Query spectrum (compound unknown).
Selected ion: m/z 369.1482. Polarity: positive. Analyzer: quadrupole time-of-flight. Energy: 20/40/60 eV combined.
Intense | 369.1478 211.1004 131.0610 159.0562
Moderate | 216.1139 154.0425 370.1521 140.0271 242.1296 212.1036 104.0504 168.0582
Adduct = [M+H]+
Fragments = 242.1296 C14H16N3O+, 216.1139 C12H14N3O+, 211.1004 C11H16ClN2+, 168.0582 C9H11ClN+, 154.0425 C8H9ClN+, 140.0271 C7H7ClN+, 131.0610 C8H7N2+, 104.0504 C7H6N+
Formula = C20H21ClN4O
Rdbe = 12
Smiles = O=C(Cc1n[nH]c2ccccc12)N1CCCN(c2ccccc2Cl)CC1
